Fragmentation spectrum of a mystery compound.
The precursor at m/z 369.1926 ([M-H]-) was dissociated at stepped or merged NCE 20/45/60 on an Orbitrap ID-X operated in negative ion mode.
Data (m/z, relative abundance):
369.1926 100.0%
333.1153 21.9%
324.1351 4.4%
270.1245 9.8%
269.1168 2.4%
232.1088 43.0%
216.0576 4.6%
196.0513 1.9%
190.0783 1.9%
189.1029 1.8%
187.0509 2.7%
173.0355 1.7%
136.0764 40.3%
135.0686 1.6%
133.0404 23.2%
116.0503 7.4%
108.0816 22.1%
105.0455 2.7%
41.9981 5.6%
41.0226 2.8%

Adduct [M-H]- -> M = 369.1926 + 1.0073 = 370.1999 Da
Of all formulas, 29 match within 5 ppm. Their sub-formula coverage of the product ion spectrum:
C15H27ClN8O +0.7 ppm, 81%
C14H27N8O2P +1.1 ppm, 85%
C20H26N4O3 -1.7 ppm, 85%
Coverage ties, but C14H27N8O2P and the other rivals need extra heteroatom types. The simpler C20H26N4O3 is right (-1.7 ppm; RDBE 10).
Given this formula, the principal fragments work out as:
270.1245 C15H16N3O2-, loss of C5H9NO
232.1088 C12H14N3O2-, loss of C8H11NO
136.0764 C8H10NO-, loss of C12H15N3O2
133.0404 C7H5N2O-, loss of C13H20N2O2
108.0816 C7H10N-, loss of C13H15N3O3
Conclusion: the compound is C(C)(C)c1cc(C(=O)Nc2ccc(NC(=O)CCN(C)C)cc2)cc(=O)[nH]1, formula C20H26N4O3.
